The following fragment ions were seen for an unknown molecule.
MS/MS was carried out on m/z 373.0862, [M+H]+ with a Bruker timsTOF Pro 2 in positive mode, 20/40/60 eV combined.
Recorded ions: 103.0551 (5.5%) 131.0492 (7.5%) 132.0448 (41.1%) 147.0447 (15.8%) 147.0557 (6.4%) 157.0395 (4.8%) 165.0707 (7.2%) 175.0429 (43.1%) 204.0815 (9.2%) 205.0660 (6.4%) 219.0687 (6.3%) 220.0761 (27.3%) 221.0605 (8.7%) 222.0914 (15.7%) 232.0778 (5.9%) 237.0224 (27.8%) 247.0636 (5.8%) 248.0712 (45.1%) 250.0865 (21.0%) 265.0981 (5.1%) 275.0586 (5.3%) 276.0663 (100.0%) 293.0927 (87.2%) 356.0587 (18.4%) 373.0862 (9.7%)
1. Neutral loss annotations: H3N (ammonia) to 356.0587
2. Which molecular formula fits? C18H16N2O5S
3. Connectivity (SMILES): CS(=O)(=O)Cc1c(C(=O)Nc2cccc(C(N)=O)c2)oc2ccccc12
